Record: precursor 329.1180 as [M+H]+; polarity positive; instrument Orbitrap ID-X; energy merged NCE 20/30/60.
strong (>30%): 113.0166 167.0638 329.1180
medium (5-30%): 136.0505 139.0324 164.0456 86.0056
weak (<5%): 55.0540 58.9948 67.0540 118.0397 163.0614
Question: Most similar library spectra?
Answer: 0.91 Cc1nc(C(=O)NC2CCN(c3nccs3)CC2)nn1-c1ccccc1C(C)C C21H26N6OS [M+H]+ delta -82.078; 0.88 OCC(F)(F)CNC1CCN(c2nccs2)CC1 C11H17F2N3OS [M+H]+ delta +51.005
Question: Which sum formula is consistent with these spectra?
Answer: C15H16N6OS
Question: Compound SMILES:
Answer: O=C(NC1CCN(c2nccs2)CC1)c1ccc2[nH]cnc2n1
